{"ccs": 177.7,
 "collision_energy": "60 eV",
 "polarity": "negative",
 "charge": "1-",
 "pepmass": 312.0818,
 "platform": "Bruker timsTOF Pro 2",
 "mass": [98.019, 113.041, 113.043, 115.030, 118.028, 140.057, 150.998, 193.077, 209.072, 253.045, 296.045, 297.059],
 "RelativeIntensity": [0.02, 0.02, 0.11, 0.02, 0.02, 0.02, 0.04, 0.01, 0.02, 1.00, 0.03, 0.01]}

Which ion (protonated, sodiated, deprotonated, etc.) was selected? [M-H]-
Peak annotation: 253.045 C14H9N2OS-; 150.998 C6H3N2OS-
Which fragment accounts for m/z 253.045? C14H9N2OS-
Neutral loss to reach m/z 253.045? C2H5NO
Give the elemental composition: C16H15N3O2S
Q: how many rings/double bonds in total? 11
functional_groups: amide; benzene ring; thiophene; pyrimidine
Inferred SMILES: CC(C)c1csc2nc(-c3cccc(C(N)=O)c3)[nH]c(=O)c12
